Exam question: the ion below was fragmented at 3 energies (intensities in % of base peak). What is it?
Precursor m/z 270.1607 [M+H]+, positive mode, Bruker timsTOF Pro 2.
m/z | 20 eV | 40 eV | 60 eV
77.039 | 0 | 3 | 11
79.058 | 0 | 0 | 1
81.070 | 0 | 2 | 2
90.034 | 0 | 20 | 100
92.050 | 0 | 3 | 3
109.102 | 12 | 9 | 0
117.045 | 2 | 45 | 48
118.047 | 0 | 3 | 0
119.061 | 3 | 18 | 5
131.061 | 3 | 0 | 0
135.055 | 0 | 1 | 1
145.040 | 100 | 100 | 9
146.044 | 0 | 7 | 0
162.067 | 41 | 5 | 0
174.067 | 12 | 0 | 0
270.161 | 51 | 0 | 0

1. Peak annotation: 174.067 C9H8N3O+; 119.061 C7H7N2+; 117.045 C7H5N2+; 90.034 C6H4N+; 77.039 C6H5+
2. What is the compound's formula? C16H19N3O
3. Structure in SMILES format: Cc1nc(-c2ccccc2)ccc1C(=O)NC(C)CN
